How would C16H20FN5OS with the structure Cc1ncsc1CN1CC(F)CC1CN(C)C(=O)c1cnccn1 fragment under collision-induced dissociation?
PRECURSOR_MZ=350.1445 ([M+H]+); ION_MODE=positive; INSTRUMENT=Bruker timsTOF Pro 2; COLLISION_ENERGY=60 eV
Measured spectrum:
79.0294 ... 61
85.0109 ... 393
102.0719 ... 22
112.0219 ... 999
CCS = 176.6
